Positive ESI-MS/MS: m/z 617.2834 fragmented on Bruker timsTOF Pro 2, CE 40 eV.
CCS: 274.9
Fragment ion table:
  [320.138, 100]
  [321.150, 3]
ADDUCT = [2M+Na]+
NEUTRAL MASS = 297.1477
PRECURSOR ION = C34H38N6NaO4+
FORMULA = C17H19N3O2
RDBE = 10
GROUPS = methoxy; nitrile; benzene ring
SMILES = COc1ccc(-c2nc(C#N)c(NC3CCCCC3)o2)cc1
